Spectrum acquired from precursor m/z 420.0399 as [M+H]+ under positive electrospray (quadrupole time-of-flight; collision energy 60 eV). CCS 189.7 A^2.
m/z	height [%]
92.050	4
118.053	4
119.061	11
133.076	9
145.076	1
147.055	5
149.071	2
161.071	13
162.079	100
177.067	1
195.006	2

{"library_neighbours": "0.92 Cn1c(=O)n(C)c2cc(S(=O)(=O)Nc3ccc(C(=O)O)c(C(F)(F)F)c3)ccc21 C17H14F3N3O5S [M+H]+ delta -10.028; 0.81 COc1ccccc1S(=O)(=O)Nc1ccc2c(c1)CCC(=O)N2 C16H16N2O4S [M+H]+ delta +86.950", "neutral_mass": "419.0318", "formula": "C16H13ClF3N3O3S", "smiles": "Cn1c(=O)n(C)c2cc(S(=O)(=O)Nc3cc(C(F)(F)F)ccc3Cl)ccc21"}
